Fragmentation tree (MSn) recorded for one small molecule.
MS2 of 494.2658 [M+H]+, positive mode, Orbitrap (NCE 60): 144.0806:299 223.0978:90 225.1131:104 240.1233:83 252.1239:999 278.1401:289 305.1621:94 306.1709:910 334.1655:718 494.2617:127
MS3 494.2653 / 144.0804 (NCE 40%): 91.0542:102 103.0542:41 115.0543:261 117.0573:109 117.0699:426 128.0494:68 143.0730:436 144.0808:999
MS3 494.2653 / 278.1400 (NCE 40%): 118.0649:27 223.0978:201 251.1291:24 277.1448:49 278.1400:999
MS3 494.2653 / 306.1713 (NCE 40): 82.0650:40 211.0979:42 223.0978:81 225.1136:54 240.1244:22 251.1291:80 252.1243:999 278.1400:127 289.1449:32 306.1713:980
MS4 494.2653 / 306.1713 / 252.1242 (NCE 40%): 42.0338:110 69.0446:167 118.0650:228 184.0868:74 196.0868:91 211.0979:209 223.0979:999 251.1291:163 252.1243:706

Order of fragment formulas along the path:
C29H32N7O+, minus C19H22N6O gives C10H10N+
C29H32N7O+, minus C13H16N2O gives C16H16N5+
C29H32N7O+, minus C11H12N2O gives C18H20N5+, minus C4H6 gives C14H14N5+
Which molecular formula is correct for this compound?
C29H31N7O
Proposed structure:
Cc1nnc(N2CCC(C(=O)NCCc3c[nH]c4ccccc34)CC2)c2nn(-c3ccccc3)c(C)c12
What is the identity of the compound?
1-{3,4-DIMETHYL-2-PHENYL-2H-PYRAZOLO[3,4-D]PYRIDAZIN-7-YL}-N-[2-(1H-INDOL-3-YL)ETHYL]PIPERIDINE-4-CARBOXAMIDE
